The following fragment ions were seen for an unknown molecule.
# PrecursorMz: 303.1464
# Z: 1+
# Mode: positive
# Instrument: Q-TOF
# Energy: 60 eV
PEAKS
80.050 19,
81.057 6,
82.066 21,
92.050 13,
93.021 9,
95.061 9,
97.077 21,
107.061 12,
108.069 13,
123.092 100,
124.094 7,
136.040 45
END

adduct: [M+H]+
formula: C15H18N4O3
smiles: COC(=O)c1ccc(C(=O)NC(C)c2cnn(C)c2C)nc1
